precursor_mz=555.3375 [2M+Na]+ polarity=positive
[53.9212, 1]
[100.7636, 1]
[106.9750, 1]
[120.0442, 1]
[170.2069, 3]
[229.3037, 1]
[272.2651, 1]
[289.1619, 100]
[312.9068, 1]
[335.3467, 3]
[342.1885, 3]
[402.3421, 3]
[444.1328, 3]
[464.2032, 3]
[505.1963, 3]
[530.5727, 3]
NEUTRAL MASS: 266.1743
FORMULA: C13H22N4O2
PRECURSOR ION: C26H44N8NaO4+
SMILES: C1(N(C)C)CN(C(=O)c2c(C)nn(C)c2C)CC1O
NAME: (3S,4S)-4-(dimethylamino)-1-(1,3,5-trimethyl-1H-pyrazole-4-carbonyl)pyrrolidin-3-ol
INSTRUMENT: Bruker timsTOF Pro 2
COLLISION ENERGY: 20 eV
CCS: 288.5
